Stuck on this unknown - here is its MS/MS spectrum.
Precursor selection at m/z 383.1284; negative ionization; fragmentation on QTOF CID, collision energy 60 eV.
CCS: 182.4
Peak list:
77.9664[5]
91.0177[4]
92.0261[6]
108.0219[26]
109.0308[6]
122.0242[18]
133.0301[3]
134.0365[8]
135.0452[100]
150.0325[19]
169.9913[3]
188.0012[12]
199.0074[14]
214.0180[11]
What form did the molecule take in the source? [M-H]-. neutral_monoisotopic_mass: 384.1355. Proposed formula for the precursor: C17H23N2O6S-. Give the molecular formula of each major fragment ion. 214.0180 C8H8NO4S-, 199.0074 C8H7O4S-, 188.0012 C6H6NO4S-, 135.0452 C8H7O2-, 134.0365 C8H6O2-, 109.0308 C6H5O2-, 108.0219 C6H4O2-, 92.0261 C6H4O-. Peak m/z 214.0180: C8H8NO4S-. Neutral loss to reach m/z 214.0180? C9H15NO2. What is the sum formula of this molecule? C17H24N2O6S. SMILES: CCN(CC(=O)O)C1CCN(S(=O)(=O)c2cccc3c2OCCO3)CC1. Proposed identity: 2-{[1-(2,3-dihydro-1,4-benzodioxine-5-sulfonyl)piperidin-4-yl](ethyl)amino}acetic acid.
